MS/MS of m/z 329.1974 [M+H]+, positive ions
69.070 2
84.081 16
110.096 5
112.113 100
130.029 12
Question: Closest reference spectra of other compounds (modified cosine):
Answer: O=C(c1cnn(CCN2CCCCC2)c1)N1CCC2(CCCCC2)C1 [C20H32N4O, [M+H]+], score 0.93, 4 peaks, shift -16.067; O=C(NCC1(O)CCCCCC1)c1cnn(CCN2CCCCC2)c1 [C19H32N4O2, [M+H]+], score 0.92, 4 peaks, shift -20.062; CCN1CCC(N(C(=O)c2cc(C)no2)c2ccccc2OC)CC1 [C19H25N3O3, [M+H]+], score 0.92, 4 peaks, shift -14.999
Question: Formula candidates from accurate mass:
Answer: C18H24N4O2 (+0.6 ppm), C16H29N2O3P (-4.4 ppm), C10H25FN6O5 (+9.4 ppm), C15H28N4O2S (-9.7 ppm); 30 CHNOPSFCl formulas within 10 ppm
Question: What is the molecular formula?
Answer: C18H24N4O2
Question: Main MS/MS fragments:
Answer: 130.029 C8H4NO+; 112.113 C7H14N+; 110.096 C7H12N+; 84.081 C5H10N+
Question: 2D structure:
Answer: CCN1CCC(N(C)C(=O)CNC(=O)c2ccc(C#N)cc2)CC1
Question: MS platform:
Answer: Bruker timsTOF Pro 2
Question: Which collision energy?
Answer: 40 eV
Question: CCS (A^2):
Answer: 180.5
